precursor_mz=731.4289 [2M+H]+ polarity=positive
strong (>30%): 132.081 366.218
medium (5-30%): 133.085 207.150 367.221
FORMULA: C22H27N3O2
PRECURSOR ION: C44H55N6O4+
SMILES: Cc1ccc(NC(=O)C2Cc3ccccc3CN2)cc1NC(=O)C(C)(C)C
INSTRUMENT: Bruker timsTOF Pro 2
COLLISION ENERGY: 40 eV
CCS: 266.7
